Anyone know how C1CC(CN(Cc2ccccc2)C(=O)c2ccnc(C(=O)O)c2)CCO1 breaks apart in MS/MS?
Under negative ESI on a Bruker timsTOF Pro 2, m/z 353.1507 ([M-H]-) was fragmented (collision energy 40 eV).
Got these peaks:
Small (<5%):
91.0544 [C7H7-],309.1607 [C19H21N2O2-]
Medium (5-30%):
77.0273 [C5H3N-],78.0354 [C5H4N-],131.0377 [C8H5NO-],132.0439 [C8H6NO-],211.0853,230.1184 [C14H16NO2-]
Large (>30%):
119.0254 [C6H3N2O-],168.0819 [C12H10N-],218.1057 [C12H14N2O2-]
CCS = 192.4
